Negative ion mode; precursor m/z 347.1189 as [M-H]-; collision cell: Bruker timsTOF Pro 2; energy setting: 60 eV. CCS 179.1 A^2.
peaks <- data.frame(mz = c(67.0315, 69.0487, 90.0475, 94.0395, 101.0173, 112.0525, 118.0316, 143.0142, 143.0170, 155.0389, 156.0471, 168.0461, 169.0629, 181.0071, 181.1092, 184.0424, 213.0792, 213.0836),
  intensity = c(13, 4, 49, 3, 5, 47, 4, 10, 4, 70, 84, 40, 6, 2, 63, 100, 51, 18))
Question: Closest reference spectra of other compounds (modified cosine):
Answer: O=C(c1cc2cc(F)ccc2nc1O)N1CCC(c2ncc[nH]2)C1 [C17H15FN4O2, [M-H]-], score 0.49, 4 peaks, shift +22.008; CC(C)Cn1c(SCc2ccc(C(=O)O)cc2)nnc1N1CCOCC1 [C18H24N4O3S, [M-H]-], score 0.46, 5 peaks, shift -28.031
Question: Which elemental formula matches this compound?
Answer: C16H20N4O3S
Question: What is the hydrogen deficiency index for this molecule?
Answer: 9
Question: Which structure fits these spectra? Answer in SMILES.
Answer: CCn1c(SCc2cccc(C(=O)O)c2)nnc1N1CCOCC1
